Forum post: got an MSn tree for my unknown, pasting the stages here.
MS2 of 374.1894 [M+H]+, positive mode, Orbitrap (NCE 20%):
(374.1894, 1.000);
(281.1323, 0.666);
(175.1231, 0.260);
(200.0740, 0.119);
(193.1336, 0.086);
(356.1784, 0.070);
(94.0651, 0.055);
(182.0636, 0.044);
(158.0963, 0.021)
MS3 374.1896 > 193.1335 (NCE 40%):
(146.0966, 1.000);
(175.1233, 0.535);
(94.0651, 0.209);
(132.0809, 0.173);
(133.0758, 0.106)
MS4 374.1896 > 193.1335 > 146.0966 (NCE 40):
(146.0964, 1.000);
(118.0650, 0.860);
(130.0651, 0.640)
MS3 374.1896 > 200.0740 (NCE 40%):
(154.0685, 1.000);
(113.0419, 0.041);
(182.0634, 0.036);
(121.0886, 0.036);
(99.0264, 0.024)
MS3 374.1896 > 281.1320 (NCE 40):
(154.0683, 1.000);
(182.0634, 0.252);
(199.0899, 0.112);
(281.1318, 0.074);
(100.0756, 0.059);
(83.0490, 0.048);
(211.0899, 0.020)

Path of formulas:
C20H28N3O2S+ -(C9H11NOS)-> C11H17N2O+ -(CH5NO)-> C10H12N+
C20H28N3O2S+ -(C6H7N)-> C14H21N2O2S+
- Formula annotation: C20H27N3O2S
- What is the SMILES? Cc1sc(CC(=O)N2CCC(O)(Cc3ccncc3)CC2)nc1C(C)C
